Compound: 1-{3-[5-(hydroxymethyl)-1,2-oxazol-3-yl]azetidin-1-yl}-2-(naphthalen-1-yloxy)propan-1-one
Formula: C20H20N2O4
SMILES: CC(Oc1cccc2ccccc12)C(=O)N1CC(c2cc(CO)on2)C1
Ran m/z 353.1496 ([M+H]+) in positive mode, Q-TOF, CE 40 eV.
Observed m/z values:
mass <- c(82.065, 123.056, 126.056, 128.063, 143.086, 151.087, 153.070, 155.082, 171.081, 181.097)
ab <- c(5, 7, 100, 8, 13, 5, 10, 18, 53, 5)
annotation <- c("C5H8N+", "C6H7N2O+", "C6H8NO2+", "C10H8+", "C11H11+", "C8H11N2O+", "C12H9+", "C7H11N2O2+", "C12H11O+", "C9H13N2O2+")
Ion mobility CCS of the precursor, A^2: 188.5
